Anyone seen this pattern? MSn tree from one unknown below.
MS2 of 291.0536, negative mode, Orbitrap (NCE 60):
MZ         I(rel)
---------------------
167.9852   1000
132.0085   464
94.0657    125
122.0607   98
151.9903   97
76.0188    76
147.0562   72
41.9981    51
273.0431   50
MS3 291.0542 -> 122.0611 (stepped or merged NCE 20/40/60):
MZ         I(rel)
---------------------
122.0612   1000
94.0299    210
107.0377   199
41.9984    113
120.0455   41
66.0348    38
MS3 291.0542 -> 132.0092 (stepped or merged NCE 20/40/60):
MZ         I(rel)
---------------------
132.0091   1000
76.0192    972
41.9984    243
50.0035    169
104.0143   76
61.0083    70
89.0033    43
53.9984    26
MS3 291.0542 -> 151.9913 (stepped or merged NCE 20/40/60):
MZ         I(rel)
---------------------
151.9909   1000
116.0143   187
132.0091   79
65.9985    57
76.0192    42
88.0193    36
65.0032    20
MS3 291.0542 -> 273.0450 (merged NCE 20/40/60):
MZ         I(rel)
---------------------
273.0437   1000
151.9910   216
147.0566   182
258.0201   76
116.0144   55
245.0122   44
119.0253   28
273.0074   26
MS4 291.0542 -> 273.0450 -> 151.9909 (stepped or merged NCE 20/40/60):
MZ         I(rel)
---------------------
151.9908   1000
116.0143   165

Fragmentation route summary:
C14H12ClN2O3- -(C7H4ClNO2)-> C7H8NO-
C14H12ClN2O3- -(C7H10ClNO)-> C7H2NO2-
C14H12ClN2O3- -(C7H9NO2)-> C7H3ClNO-
C14H12ClN2O3- -(H2O)-> C14H10ClN2O2- -(C7H7NO)-> C7H3ClNO-
- Adduct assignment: [M-H]-
- Formula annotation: C14H13ClN2O3
- Inferred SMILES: Clc1ccc(NC(=O)c2cc(CC)[nH]c(=O)c2)c(O)c1
